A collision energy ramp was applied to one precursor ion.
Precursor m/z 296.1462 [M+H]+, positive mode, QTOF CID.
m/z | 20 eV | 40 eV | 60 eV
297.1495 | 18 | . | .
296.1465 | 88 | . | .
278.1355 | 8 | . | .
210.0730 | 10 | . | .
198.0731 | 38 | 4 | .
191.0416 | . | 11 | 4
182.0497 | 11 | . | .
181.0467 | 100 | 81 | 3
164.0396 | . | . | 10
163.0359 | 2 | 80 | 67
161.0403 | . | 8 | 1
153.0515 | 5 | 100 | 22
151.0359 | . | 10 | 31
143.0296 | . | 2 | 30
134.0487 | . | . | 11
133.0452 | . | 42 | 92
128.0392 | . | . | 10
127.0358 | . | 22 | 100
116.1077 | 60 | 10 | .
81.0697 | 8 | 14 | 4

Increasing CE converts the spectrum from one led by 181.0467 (C10H7F2O+) to one led by 127.0358 (C7H5F2+).
1. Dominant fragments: 210.0730 C11H10F2NO+, 198.0731 C10H10F2NO+, 181.0467 C10H7F2O+, 163.0359 C10H5F2+, 153.0515 C9H7F2+, 151.0359 C9H5F2+, 143.0296 C10H4F+, 133.0452 C9H6F+
2. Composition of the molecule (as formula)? C16H19F2NO2
3. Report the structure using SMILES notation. O=C(NCCC1CCCO1)C1CC1c1ccc(F)cc1F
4. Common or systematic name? 2-(2,4-difluorophenyl)-N-[2-(oxolan-2-yl)ethyl]cyclopropane-1-carboxamide
